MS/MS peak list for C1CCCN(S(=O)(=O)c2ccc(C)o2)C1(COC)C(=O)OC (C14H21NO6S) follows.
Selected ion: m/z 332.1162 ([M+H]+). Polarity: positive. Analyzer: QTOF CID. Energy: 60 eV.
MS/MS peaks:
abundant [above 30% of base peak]:
112.0759 [C6H10NO+] 94.0652 [C6H8N+] 125.0602 [C7H9O2+]
less abundant [5-30%]:
97.0291 [C5H5O2+] 109.0277 [C6H5O2+] 126.0912 [C7H12NO+] 97.0859 84.0430 [C4H6NO+] 96.0795 [C6H10N+] 106.0641 [C7H8N+] 67.0548 [C5H7+] 132.0805 82.0659 93.0551 96.0425 [C5H6NO+] 84.0811 [C5H10N+]
Collision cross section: 166.5
